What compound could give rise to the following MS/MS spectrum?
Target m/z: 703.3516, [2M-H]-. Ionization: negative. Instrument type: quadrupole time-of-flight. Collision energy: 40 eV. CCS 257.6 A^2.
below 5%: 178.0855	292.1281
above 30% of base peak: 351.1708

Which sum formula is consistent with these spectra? C21H24N2O3. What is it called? 2-(2-acetyl-1,2,3,4-tetrahydroisoquinolin-1-yl)-N-[(3-hydroxyphenyl)methyl]-N-methylacetamide. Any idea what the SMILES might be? CC(=O)N1CCc2ccccc2C1CC(=O)N(C)Cc1cccc(O)c1.
